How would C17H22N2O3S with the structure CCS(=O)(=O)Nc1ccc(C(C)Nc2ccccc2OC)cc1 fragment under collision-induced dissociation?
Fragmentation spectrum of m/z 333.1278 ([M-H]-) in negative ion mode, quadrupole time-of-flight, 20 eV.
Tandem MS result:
107.0377 <0.05>, 122.0607 <0.05>, 210.0594 <0.96>, 333.1278 <1.00>
Collision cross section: 187.9
